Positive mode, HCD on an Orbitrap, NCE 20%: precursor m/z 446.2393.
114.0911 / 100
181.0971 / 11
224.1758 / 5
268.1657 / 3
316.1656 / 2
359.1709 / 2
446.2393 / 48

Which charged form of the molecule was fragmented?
[M+H]+
Candidate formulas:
C22H31N5O5 (-1.1 ppm), C13H33FN9O5P (-1.4 ppm), C24H41Cl2NS (-3.7 ppm); 51 CHNOPSFCl formulas within 5 ppm
Assigned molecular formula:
C22H31N5O5
Fragment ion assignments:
224.1758 C12H22N3O+; 181.0971 C9H13N2O2+; 114.0911 C6H12NO+
Structure, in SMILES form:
COc1ccc(-c2noc(N3CCC(C(=O)NCCN4CCOCC4)CC3)n2)cc1OC
What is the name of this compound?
1-[3-(3,4-DIMETHOXYPHENYL)-1,2,4-OXADIAZOL-5-YL]-N-[2-(MORPHOLIN-4-YL)ETHYL]PIPERIDINE-4-CARBOXAMIDE
